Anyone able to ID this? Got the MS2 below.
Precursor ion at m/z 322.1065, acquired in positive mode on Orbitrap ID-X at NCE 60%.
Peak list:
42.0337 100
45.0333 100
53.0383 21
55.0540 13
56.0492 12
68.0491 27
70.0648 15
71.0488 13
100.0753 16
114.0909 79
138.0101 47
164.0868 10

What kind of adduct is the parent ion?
[M+H]+
Which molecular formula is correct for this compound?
C14H16ClN5O2
Q: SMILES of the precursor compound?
COC1(C)CN(C(=O)Cn2nnc(-c3ccc(Cl)cc3)n2)C1
